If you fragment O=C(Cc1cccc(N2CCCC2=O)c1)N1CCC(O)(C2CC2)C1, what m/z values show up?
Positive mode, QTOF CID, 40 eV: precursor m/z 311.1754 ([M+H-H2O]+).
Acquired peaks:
- above 30% of base peak: 174.0921 [C11H12NO+]; 110.0971 [C7H12N+]
- 5-30%: 146.0973 [C10H12N+]; 93.0707 [C7H9+]; 91.0548 [C7H7+]
- below 5%: 118.0657 [C8H8N+]; 108.0814 [C7H10N+]; 77.0395 [C6H5+]; 82.0662 [C5H8N+]; 95.0735 [C6H9N+]; 202.0869 [C12H12NO2+]; 129.0709 [C10H9+]
